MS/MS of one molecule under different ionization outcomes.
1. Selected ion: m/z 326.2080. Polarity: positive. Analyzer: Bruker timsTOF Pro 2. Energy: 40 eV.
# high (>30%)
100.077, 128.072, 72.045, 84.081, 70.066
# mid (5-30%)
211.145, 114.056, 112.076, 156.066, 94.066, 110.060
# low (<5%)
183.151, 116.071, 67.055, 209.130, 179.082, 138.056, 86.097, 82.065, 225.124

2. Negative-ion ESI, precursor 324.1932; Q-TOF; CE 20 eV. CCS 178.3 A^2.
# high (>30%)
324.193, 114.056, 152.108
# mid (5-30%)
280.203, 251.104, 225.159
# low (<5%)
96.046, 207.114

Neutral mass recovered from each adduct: 325.2007 from 326.2080 as [M+H]+; 325.2005 from 324.1932 as [M-H]-.
FORMULA	C16H27N3O4
FRAGMENTS	from the [M+H]+ precursor, 128.072 C6H10NO2+; 100.077 C5H10NO+; 84.081 C5H10N+; 72.045 C3H6NO+; 70.066 C4H8N+
SMILES	O=C(C1CCCN(C(=O)N(CC)CC)C1)N(CC(=O)O)C1CC1
NAME	2-{N-cyclopropyl-1-[1-(diethylcarbamoyl)piperidin-3-yl]formamido}acetic acid
